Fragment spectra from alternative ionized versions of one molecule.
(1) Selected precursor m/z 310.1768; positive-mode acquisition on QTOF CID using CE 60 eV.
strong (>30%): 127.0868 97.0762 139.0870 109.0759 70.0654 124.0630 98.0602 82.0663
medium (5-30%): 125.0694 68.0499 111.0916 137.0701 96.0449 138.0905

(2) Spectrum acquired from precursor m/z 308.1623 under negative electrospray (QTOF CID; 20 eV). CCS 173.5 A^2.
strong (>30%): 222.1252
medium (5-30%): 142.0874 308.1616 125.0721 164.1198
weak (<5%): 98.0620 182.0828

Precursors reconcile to 309.1695 from 310.1768 as [M+H]+; 309.1696 from 308.1623 as [M-H]-.
- Formula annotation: C15H23N3O4
- Assign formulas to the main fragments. from the [M-H]- precursor, 222.1252 C11H16N3O2-; 164.1198 C9H14N3-; 142.0874 C7H12NO2-; 125.0721 C6H9N2O-; 98.0620 C5H8NO-
- Connectivity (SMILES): Cc1nn(C)c(C)c1OCC(=O)N(CC(C)C(=O)O)C1CC1
- Compound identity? 3-{N-cyclopropyl-2-[(1,3,5-trimethyl-1H-pyrazol-4-yl)oxy]acetamido}-2-methylpropanoic acid
